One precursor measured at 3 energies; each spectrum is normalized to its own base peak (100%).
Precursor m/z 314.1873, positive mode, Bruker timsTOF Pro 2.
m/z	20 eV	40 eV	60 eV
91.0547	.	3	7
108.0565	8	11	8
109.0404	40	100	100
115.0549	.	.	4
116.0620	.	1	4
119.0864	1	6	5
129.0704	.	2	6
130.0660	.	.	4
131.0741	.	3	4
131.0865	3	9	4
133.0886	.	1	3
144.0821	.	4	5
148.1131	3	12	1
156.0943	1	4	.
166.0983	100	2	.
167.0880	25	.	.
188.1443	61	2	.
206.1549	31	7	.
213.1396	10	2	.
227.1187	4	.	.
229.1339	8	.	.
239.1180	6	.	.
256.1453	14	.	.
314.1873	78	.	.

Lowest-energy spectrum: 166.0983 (C8H12N3O+) on top. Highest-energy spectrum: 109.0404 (C5H5N2O+) on top.
{"adduct": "[M+H]+", "fragments": "256.1453 C15H18N3O+; 206.1549 C13H20NO+; 188.1443 C13H18N+; 166.0983 C8H12N3O+; 148.1131 C10H14N+; 109.0404 C5H5N2O+; 108.0565 C5H6N3+", "formula": "C18H23N3O2", "smiles": "Cc1ccc(C)c(C2CN(C(=O)c3cc(C)n[nH]3)C(C)CO2)c1"}
